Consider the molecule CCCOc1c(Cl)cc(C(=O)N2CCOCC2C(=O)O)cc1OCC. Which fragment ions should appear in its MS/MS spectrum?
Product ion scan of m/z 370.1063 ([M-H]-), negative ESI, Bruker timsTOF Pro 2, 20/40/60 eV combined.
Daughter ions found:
257.059	100
370.106	27	C17H21ClNO6-
171.022	10	C8H8ClO2-
142.990	8
141.983	5
126.996	4
Collision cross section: 188.3
